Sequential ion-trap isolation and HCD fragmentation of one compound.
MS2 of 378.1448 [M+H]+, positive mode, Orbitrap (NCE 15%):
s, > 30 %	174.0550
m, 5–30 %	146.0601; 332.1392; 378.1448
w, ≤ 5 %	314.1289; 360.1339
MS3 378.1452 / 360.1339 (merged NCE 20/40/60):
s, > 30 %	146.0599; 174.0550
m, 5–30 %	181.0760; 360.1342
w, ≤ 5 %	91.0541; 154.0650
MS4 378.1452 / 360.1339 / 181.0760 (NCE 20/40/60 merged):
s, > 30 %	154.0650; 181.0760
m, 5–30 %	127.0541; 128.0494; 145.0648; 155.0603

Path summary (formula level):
C21H20N3O4+, minus H2O gives C21H18N3O3+, minus C9H9NO3 gives C12H9N2+
Question: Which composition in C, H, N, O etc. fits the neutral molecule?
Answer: C21H19N3O4
Question: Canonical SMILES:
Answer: O=C(CN1Cc2ccccc2C1=O)NC(Cc1c[nH]c2ccccc12)C(=O)O
